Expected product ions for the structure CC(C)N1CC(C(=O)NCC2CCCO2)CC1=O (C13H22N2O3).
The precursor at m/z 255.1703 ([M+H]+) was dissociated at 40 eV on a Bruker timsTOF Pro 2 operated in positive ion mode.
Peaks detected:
184.097, 6
166.087, 14
138.091, 6
122.060, 7
112.040, 23
102.092, 8
100.040, 28
85.065, 35
84.081, 8
84.045, 100
72.081, 33
67.055, 11
